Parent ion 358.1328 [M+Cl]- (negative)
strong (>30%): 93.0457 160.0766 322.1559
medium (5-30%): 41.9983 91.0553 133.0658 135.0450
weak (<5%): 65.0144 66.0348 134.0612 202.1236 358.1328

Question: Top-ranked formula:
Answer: C19H21N3O2
Question: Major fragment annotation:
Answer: 322.1559 C19H20N3O2-, 160.0766 C10H10NO-, 93.0457 C5H5N2-
Question: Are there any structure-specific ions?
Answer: 41.9983 = cyanate
Question: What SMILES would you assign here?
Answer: Cc1ccc(C(=O)N2CCCC(C(=O)Nc3ccncc3)C2)cc1
Question: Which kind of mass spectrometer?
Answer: Orbitrap ID-X, MSn scans merged into one pseudo-MS2
Question: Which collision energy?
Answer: stepped or merged NCE 15/20/40/60
